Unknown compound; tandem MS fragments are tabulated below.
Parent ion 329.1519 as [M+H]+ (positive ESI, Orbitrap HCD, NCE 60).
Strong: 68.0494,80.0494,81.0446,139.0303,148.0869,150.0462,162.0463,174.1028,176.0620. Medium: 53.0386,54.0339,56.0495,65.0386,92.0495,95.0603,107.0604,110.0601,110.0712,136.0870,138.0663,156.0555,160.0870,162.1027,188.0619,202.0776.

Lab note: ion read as [M+H]+, so M = 329.1519 - 1.0073 = 328.1446 Da.
The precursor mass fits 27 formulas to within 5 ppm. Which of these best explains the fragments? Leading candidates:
C16H17FN6O -0.5 ppm, 100%
C18H21ClN4 -2.6 ppm, 88%
C19H16N6 +3.0 ppm, 91%
C13H18F2N6O2 -4.0 ppm, 95%
C11H20N8O2S +5.0 ppm, 63%
Looks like C16H17FN6O is the answer: fragments fit, -0.5 ppm, RDBE 11.
Product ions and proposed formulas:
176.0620 C9H7FN3+, loss of C7H11N3O
174.1028 C10H12N3+, loss of C6H6FN3O
162.0463 C8H5FN3+, loss of C8H13N3O
150.0462 C7H5FN3+, loss of C9H13N3O
148.0869 C8H10N3+, loss of C8H8FN3O
138.0663 C6H8N3O+, loss of C10H10FN3
110.0712 C5H8N3+, loss of C11H10FN3O
80.0494 C5H6N+, loss of C11H12FN5O
68.0494 C4H6N+, loss of C12H12FN5O
Fragments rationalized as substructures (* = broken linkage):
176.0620 *CC(*)CNc1ncc(C#N)cc1F
162.0463 *C(*)CNc1ncc(C#N)cc1F
150.0462 *CNc1ncc(C#N)cc1F
148.0869 *CCC(*)c1nc(C2CC2)n[nH]1
Verdict: N#Cc1cnc(NCC2CCC(c3nc(C4CC4)n[nH]3)O2)c(F)c1 (formula C16H17FN6O).
